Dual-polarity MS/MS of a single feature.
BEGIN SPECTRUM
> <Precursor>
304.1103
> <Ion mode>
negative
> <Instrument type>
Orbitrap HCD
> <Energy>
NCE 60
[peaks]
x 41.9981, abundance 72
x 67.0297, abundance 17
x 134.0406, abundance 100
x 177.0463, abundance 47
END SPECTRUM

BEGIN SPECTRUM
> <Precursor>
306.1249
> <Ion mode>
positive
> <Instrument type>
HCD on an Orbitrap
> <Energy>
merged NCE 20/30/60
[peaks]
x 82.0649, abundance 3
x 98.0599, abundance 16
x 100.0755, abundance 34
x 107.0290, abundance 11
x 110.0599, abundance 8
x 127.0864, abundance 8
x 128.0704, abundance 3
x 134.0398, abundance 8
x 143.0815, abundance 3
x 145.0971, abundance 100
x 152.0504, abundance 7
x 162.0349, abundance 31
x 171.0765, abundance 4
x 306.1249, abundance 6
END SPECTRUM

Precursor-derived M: 305.1176 from 304.1103 as [M-H]-; 305.1176 from 306.1249 as [M+H]+.
FORMULA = C15H16FN3O3
FRAGMENTS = from the [M+H]+ precursor, 162.0349 C9H5FNO+; 145.0971 C6H13N2O2+; 134.0398 C8H5FN+; 100.0755 C5H10NO+; 98.0599 C5H8NO+
SMILES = NC(=O)C1(O)CCN(C(=O)c2cc3c(F)cccc3[nH]2)CC1
